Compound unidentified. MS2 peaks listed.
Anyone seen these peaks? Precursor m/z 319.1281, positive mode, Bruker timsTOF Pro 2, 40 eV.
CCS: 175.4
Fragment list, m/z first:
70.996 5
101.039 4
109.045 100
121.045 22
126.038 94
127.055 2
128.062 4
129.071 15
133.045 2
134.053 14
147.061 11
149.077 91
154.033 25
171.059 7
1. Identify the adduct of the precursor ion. [M+H]+
2. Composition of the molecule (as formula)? C17H19FN2OS
3. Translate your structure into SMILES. CCc1nc(CC(=O)NC2(c3ccccc3F)CCC2)cs1
4. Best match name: 2-(2-ethyl-1,3-thiazol-4-yl)-N-[1-(2-fluorophenyl)cyclobutyl]acetamide
